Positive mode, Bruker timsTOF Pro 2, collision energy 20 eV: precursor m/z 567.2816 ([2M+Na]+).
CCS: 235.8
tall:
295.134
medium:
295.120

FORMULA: C12H18F2N4O
